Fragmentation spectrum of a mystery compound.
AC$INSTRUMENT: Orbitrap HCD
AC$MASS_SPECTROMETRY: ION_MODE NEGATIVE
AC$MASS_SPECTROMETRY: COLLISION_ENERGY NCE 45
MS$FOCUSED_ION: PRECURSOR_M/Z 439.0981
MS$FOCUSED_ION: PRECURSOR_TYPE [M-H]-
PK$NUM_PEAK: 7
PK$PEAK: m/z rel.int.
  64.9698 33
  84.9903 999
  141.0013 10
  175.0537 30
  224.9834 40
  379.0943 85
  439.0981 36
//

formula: C17H23F3N2O4S2
rdbe: 6
groups: tertiary amine, sulfonamide, thioether, benzene ring, trifluoromethyl
smiles: O=S(=O)(NCC1(N2CCSCC2)CCOCC1)c1ccccc1OC(F)(F)F
